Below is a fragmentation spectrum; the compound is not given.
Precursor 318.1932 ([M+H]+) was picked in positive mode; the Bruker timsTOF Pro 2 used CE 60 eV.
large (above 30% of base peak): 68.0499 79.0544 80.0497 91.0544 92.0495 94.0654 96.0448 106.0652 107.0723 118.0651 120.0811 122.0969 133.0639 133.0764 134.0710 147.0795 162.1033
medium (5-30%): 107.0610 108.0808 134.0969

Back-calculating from [M+H]+, 318.1932 - 1.0073 yields a neutral mass of 317.1859 Da.
Filtering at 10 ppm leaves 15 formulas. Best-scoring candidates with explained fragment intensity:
C16H23N5O2 +2.4 ppm, 100%
C11H24ClN9 +5.1 ppm, 63%
C11H21F2N9 -9.1 ppm, 100%
The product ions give C16H23N5O2 and C11H21F2N9 the same support; formula: C16H23N5O2 (+2.4 ppm, RDBE 8).
Interpreting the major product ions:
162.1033 C9H12N3+, loss of C7H12N2O2
133.0764 C8H9N2+, loss of C8H15N3O2
122.0969 C8H12N+, loss of C8H12N4O2
106.0652 C7H8N+, loss of C9H16N4O2
96.0448 C5H6NO+, loss of C11H18N4O
94.0654 C6H8N+, loss of C10H16N4O2
91.0544 C7H7+, loss of C9H17N5O2
Putative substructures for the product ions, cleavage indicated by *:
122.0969 *CN1CC(*)C(C2CC2)C1
106.0652 *C1CN(*)CC1C1CC1
96.0448 *Cc1coc(C)n1
Taken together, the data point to COCc1n[nH]c(C2CN(Cc3coc(C)n3)CC2C2CC2)n1 (C16H23N5O2).
